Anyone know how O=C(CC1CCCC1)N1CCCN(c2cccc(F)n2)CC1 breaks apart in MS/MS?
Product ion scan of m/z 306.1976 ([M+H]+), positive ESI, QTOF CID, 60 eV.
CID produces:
strong (>30%): 125.0517 [C6H6FN2+] 139.0675 [C7H8FN2+]
medium (5-30%): 83.0861 [C6H11+] 96.0252 [C5H3FN+] 98.0406 [C5H5FN+] 153.0831 [C8H10FN2+]
weak (<5%): 113.0517 [C5H6FN2+] 123.0366 [C6H4FN2+] 137.0515 [C7H6FN2+] 151.0674 [C8H8FN2+]
